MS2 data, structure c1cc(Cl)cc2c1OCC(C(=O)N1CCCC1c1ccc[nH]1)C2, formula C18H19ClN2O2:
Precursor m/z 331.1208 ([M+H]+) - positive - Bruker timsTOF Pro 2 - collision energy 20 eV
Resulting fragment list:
BIG PEAKS (> 30 %): 70.066	120.081	264.079 | MID-SIZE PEAKS (5–30 %): 167.027	331.121 | SMALL PEAKS (≤ 5 %): 195.022
Collision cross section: 175.6
